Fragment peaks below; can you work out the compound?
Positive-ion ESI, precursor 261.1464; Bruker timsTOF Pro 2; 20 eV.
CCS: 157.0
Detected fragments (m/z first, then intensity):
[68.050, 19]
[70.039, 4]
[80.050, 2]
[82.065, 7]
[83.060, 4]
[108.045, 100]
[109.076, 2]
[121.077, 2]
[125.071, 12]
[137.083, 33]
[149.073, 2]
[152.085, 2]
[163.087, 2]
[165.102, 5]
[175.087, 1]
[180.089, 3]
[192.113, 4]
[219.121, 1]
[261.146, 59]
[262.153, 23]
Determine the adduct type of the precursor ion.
[M+H]+
Molecular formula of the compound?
C12H16N6O
SMILES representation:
Cn1cccc1C(=O)NC1CNCC1n1ccnn1
